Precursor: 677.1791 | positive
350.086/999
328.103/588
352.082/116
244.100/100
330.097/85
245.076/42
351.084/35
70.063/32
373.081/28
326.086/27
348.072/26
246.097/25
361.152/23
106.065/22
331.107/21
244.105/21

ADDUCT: [2M+Na]+
FORMULA: C15H21NO3S2
FRAGMENTS: 350.086 C15H21NNaO3S2+; 244.100 C11H18NO3S+; 70.063 C4H8N+
DIAGNOSTIC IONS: 70.063 = pyrrolinium (proline/pyrrolidine immonium)
SMILES: O=C(CC1CCCS(=O)(=O)C1)N1CCCC1c1cccs1
INSTRUMENT: Bruker timsTOF Pro 2
COLLISION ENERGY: 40 eV
CCS: 250.5
